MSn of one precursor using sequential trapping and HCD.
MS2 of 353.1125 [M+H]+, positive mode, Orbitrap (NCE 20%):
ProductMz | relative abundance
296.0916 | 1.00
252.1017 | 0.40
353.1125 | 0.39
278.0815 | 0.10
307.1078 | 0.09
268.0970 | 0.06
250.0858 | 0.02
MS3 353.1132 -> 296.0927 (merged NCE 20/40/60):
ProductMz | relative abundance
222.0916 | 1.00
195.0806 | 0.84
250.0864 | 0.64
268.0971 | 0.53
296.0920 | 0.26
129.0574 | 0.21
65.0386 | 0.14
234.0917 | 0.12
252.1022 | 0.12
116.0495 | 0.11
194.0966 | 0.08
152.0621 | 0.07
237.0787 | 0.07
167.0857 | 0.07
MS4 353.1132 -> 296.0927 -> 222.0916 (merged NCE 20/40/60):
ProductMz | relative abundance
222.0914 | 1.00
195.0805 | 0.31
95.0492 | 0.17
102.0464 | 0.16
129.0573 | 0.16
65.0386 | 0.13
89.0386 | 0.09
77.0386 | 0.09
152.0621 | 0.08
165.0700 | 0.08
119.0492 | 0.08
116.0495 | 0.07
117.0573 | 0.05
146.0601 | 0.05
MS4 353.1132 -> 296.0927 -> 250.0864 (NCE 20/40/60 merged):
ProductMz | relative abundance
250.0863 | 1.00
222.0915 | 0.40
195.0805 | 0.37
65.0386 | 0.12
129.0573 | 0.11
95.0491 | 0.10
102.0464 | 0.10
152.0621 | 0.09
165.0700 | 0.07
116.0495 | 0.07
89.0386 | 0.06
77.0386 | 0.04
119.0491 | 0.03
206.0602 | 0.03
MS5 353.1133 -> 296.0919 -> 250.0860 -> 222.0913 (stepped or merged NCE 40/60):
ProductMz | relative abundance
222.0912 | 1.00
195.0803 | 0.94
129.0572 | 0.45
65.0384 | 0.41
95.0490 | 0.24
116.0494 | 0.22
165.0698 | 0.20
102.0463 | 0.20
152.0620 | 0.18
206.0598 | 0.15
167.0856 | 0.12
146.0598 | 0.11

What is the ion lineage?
C19H17N2O5+ -(C2H3NO)-> C17H14NO4+ -(C2H2O3)-> C15H12NO+
C19H17N2O5+ -(C2H3NO)-> C17H14NO4+ -(CH2O2)-> C16H12NO2+ -(CO)-> C15H12NO+
Formula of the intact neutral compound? C19H16N2O5
Which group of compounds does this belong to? Amino acids, peptides, and analogues
Name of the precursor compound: Roxadustat
Structure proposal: c12cc(Oc3ccccc3)ccc1c(O)c(C(=O)NCC(=O)O)nc2C
